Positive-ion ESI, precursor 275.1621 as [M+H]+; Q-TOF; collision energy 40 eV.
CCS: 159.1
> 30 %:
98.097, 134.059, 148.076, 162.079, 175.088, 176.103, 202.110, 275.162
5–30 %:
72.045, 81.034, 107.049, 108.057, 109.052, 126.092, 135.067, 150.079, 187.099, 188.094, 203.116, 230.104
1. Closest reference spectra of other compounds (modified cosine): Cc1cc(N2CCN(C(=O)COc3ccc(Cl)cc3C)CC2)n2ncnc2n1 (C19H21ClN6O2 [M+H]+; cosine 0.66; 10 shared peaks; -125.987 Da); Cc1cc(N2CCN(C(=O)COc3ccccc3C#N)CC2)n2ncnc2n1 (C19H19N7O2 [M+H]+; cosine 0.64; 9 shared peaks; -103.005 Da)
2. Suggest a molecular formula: C13H18N6O
3. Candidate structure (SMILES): Cc1cc(N2CCCC2C(=O)N(C)C)n2ncnc2n1
